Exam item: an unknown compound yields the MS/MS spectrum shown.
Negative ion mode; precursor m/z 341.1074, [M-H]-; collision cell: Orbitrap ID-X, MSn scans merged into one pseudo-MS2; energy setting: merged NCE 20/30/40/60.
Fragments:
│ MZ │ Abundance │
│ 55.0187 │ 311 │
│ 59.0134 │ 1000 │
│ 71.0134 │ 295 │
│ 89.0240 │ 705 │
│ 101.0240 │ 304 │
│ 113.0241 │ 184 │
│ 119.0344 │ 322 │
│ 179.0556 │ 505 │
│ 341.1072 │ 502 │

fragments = 179.0556 C6H11O6-, 119.0344 C4H7O4-, 113.0241 C5H5O3-, 101.0240 C4H5O3-, 89.0240 C3H5O3-, 71.0134 C3H3O2-, 59.0134 C2H3O2-, 55.0187 C3H3O-
neutral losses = C6H10O5 (an anhydrohexose) to 179.0556
formula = C12H22O11
np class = Carbohydrates / Saccharides
smiles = OCC1OC(OC2OC(CO)C(O)C(O)C2O)C(O)C(O)C1O
name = trehalose
reported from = Caenorhabditis elegans, Streptomyces coelicolor, Streptomyces albidoflavus, Phellinus igniarius and 3 more
